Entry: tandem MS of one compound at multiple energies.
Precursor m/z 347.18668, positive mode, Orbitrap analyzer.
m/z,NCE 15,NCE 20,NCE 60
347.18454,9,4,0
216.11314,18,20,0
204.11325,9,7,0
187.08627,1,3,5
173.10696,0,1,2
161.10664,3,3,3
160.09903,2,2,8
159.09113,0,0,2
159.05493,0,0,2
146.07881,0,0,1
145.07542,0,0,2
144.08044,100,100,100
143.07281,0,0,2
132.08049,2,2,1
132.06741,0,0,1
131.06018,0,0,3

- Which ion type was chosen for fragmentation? [M+H]+
- Assign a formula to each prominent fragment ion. 216.11314 C12H14N3O+; 144.08044 C10H10N+
- Which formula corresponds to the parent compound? C21H22N4O
- What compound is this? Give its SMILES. CCn1cc(NC(=O)NCc2ccc3[nH]c(C)cc3c2)c2ccccc21
